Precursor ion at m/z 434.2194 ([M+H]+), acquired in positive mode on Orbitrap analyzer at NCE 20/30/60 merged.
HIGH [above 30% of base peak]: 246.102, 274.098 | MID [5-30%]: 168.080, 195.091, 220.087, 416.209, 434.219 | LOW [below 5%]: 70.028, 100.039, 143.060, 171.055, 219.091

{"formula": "C24H27N5O3", "class": "Pyrimidines and pyrimidine derivatives", "smiles": "O=C(CCCCCCNC(=O)c1cnc(N(c2ccccc2)c2ccccc2)nc1)NO"}
